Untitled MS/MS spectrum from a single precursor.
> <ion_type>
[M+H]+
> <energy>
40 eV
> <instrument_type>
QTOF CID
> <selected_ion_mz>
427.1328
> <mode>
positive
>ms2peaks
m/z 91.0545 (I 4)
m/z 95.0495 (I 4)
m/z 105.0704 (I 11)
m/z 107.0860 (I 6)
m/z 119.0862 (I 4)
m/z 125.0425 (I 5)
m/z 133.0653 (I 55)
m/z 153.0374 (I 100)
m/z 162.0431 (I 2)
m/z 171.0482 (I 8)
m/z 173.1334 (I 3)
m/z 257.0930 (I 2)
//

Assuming [M+H]+, what neutral mass results? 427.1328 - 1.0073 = 426.1255 Da.
At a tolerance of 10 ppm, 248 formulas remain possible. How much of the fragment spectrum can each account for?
C17H25F2O8P 0.0 ppm, 100%
C15H22N8O3S2 -0.2 ppm, 100%
C22H22N2O5S +1.4 ppm, 100%
Explained-intensity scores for C22H22N2O5S and C17H25F2O8P are indistinguishable; the molecular formula is C22H22N2O5S (+1.4 ppm, RDBE 13).
Peak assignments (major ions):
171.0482 C8H11O2S+, loss of C14H12N2O3
153.0374 C8H9OS+, loss of C14H14N2O4
125.0425 C7H9S+, loss of C15H14N2O5
107.0860 C8H11+, loss of C14H12N2O5S
105.0704 C8H9+, loss of C14H14N2O5S
95.0495 C6H7O+, loss of C16H16N2O4S
91.0545 C7H7+, loss of C15H16N2O5S
Suggested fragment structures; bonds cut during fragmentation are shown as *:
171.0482 *S(=O)(=O)c1ccc(C)c(C)c1
107.0860 *c1ccc(C)c(C)c1
105.0704 *c1ccc(C)c(C)c1
Compound: Cc1ccc(S(=O)(=O)C2(c3nc(-c4ccc5c(c4)OCO5)no3)CCCC2)cc1C; Formula: C22H22N2O5S
